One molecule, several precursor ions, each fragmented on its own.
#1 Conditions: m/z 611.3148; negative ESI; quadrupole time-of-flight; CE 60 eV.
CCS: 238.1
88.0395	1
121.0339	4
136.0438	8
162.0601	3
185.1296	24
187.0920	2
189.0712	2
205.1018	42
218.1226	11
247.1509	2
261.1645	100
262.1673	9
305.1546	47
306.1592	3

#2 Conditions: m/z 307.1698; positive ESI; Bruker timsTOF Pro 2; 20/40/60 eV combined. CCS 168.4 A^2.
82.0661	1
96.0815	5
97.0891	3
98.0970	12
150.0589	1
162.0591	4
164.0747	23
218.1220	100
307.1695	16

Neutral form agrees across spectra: 306.1610 from 611.3148 as [2M-H]-, 306.1625 from 307.1698 as [M+H]+.
Q: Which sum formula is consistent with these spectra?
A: C13H26N2O4S
Q: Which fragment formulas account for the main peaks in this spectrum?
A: from the [M+H]+ precursor, 218.1220 C10H20NO2S+; 164.0747 C6H14NO2S+; 162.0591 C6H12NO2S+; 98.0970 C6H12N+; 96.0815 C6H10N+
Q: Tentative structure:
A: CCCCS(=O)(=O)N1CCCC(N(C)CC(=O)O)CC1
